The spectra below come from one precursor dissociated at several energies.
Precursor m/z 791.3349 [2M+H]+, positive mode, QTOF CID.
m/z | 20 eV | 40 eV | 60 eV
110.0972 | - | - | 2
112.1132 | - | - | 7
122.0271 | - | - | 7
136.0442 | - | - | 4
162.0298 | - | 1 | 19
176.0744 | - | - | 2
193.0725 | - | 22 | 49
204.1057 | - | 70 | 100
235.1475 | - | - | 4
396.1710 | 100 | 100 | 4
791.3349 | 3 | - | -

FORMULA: C17H25N5O4S
SMILES: CCS(=O)(=O)N1CCC(C(C)N(C)C(=O)c2ccc3[nH]c(=O)[nH]c3n2)CC1
